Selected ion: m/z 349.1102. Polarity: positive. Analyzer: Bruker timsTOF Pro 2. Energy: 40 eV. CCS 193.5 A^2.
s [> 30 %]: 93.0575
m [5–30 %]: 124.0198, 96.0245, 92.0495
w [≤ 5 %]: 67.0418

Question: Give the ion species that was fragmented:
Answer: [M+H]+
Question: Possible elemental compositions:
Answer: C21H17ClN2O (0.0 ppm), C10H22ClFN4O4S (-1.5 ppm), C13H21ClN4O3S (+1.8 ppm), C19H13FN4O2 (+1.9 ppm), C11H12N10O4 (-4.0 ppm); 104 CHNOPSFCl formulas within 10 ppm
Question: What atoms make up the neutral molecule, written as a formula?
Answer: C19H13FN4O2
Question: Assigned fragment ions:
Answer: 96.0245 C5H3FN+, 92.0495 C6H6N+
Question: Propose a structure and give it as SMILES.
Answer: Fc1cncc(-c2nc(-c3cccc(OCc4cccnc4)c3)no2)c1
Question: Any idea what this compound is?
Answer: 3-fluoro-5-(3-{3-[(pyridin-3-yl)methoxy]phenyl}-1,2,4-oxadiazol-5-yl)pyridine
